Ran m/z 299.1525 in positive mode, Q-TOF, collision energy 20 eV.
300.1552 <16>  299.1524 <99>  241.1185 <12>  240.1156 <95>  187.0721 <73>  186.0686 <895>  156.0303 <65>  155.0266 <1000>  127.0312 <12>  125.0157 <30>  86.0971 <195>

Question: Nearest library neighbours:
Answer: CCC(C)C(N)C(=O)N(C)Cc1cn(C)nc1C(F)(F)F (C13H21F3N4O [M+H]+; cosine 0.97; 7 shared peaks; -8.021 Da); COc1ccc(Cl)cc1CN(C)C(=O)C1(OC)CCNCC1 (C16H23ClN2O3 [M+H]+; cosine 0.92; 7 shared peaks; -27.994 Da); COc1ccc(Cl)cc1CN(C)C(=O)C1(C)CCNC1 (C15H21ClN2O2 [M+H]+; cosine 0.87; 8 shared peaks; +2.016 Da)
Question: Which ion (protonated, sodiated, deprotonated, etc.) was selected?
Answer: [M+H]+
Question: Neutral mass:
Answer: 298.1448
Question: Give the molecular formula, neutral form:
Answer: C15H23ClN2O2
Question: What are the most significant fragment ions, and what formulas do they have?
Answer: 186.0686 C9H13ClNO+; 155.0266 C8H8ClO+; 86.0971 C5H12N+
Question: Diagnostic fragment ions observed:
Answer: 125.0157 = chlorobenzyl
Question: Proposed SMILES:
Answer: COc1ccc(Cl)cc1CN(C)C(=O)C(N)C(C)(C)C
